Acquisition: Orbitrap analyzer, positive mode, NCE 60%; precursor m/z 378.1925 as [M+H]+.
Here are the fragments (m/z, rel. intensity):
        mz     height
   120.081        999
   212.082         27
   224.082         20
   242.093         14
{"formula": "C21H23N5O2", "smiles": "Cc1cnccc1CCNC(=O)Nc1cccc(-c2n[nH]c3c2COCC3)c1"}
